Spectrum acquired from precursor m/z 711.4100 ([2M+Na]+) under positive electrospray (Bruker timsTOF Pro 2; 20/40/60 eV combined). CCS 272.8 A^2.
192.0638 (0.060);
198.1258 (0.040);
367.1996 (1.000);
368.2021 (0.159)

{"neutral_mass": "344.2100", "formula": "C20H28N2O3", "precursor_ion": "C40H56N4NaO6+", "groups": "carboxylic acid, urea, benzene ring, pyrrolidine", "smiles": "CCc1ccc(C2CCN(C(=O)NC3CCC(C(=O)O)CC3)C2)cc1"}
